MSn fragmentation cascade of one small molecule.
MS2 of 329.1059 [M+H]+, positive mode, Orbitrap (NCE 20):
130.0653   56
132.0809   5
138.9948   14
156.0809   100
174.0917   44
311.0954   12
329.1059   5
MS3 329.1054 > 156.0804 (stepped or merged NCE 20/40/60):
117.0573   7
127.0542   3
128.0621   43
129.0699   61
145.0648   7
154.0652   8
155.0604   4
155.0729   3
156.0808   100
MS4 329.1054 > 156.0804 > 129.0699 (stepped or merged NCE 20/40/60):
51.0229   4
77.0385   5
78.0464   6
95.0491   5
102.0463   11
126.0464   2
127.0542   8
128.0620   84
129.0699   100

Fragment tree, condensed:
C18H18ClN2O2+ -(C7H8ClNO2)-> C11H10N+ -(CHN)-> C10H9+
formula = C18H17ClN2O2
smiles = O=C(NC(CO)Cc1c[nH]c2ccccc12)c1ccc(Cl)cc1
